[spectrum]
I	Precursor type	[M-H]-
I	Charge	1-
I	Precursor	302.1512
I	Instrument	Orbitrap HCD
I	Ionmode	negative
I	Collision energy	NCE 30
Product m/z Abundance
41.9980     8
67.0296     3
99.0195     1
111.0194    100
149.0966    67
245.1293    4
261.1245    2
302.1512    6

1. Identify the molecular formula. C16H21N3O3
2. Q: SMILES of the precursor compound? Cc1nonc1NC(=O)C(C)Oc1ccc(C(C)(C)C)cc1
